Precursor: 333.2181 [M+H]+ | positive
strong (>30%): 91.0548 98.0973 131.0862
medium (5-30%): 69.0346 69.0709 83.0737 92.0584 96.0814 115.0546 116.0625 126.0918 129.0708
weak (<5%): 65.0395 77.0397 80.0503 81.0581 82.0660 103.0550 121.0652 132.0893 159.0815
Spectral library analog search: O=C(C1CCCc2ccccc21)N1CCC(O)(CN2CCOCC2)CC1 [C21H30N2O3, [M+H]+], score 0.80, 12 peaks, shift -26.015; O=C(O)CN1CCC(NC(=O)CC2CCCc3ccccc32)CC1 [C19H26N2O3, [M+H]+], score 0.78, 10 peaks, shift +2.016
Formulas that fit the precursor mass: C17H33O4P (-2.5 ppm), C19H28N2O3 (+2.5 ppm), C17H25FN6 (-5.0 ppm); 19 CHNOPSFCl formulas within 10 ppm
What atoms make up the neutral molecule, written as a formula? C19H28N2O3
What's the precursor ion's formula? C19H29N2O3+
Which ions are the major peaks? 131.0862 C10H11+; 129.0708 C10H9+; 126.0918 C7H12NO+; 116.0625 C9H8+; 98.0973 C6H12N+; 96.0814 C6H10N+; 91.0548 C7H7+; 69.0346 C4H5O+
Determine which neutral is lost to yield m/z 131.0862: C9H18N2O3
What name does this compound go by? rac-methyl 2-benzyl-3-{[(2R,3R)-1,2-dimethylpyrrolidin-3-yl]formamido}butanoate
SMILES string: C(c1ccccc1)C(C(=O)OC)C(C)NC(=O)C1CCN(C)C1C
Instrument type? Bruker timsTOF Pro 2
Which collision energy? 60 eV
CCS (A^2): 181.7
